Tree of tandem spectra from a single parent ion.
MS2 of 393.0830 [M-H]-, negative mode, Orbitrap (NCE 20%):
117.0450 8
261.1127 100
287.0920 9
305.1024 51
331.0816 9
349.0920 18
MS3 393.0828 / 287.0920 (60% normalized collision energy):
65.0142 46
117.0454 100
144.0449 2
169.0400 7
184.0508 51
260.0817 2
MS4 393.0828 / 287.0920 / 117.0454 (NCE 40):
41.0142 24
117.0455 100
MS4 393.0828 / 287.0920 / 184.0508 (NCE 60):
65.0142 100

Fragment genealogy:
C19H13N4O6-, minus C2H2O5 gives C17H11N4O-, minus C7H5N gives C10H6N3O-
{"formula": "C19H14N4O6", "smiles": "O=C(O)c1cc(Nc2ccccc2C(=O)O)nc(Nc2ccccc2C(=O)O)n1"}
